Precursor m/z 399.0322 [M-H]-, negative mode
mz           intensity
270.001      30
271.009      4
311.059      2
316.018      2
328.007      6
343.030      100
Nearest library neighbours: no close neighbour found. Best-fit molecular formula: C18H13ClN4O3S. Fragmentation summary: 271.009 C15H3N4S-. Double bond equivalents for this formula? 14. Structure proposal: CCOC(=O)c1c(C)nc2sc3c(=O)nn[nH]c3c2c1-c1ccc(Cl)cc1. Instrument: Orbitrap ID-X. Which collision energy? NCE 20%.
